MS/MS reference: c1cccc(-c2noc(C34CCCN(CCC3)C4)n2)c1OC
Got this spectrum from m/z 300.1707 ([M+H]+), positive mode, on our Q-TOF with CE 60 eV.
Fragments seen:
{77.0393, 21}
{79.0546, 10}
{80.0498, 12}
{81.0576, 5}
{82.0657, 40}
{83.0735, 8}
{84.0813, 15}
{91.0547, 5}
{92.0263, 8}
{93.0340, 9}
{93.0706, 5}
{94.0655, 12}
{95.0859, 9}
{96.0812, 100}
{108.0811, 12}
{110.0968, 72}
{120.0448, 28}
{122.0967, 10}
{124.1123, 58}
{146.0482, 5}
Collision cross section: 178.2
